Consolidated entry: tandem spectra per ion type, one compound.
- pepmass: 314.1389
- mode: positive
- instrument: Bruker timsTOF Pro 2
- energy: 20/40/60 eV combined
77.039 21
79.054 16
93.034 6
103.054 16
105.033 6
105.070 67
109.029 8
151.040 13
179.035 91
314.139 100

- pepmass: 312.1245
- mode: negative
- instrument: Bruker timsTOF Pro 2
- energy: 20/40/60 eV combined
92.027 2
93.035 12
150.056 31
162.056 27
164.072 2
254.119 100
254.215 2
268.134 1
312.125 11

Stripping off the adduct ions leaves 313.1316 from 314.1389 as [M+H]+; 313.1318 from 312.1245 as [M-H]-.
Which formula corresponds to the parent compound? C18H19NO4. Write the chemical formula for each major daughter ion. from the [M+H]+ precursor, 179.035 C9H7O4+, 105.070 C8H9+, 103.054 C8H7+, 79.054 C6H7+, 77.039 C6H5+. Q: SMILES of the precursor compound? CN(CCc1ccccc1)C(=O)c1cccc(OCC(=O)O)c1.
